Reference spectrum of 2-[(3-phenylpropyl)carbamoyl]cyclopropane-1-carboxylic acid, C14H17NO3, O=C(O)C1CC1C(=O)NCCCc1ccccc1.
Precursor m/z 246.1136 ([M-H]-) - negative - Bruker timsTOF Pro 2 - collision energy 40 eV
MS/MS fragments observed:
84.0454/100 C4H6NO-
91.0552/3 C7H7-
110.0236/12 C5H4NO2-
130.0658/7
200.1079/9 C13H14NO-
202.1227/12 C13H16NO-
Collision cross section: 161.3
